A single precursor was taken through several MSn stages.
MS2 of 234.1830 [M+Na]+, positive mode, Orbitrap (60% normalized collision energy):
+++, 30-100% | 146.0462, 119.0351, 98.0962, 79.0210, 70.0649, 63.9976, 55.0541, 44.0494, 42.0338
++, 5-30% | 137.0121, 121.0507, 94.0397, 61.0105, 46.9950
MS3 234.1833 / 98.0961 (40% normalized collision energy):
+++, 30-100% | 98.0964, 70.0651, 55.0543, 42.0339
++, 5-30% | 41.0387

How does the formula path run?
C13H25NNaO+, minus C7H13NaO gives C6H12N+
FORMULA: C13H25NO
CLASS: Lipids and lipid-like molecules > Prenol lipids > Monoterpenoids
SMILES: CCNC(=O)C1CC(C)CCC1C(C)C
NAME: Ethyl menthane carboxamide
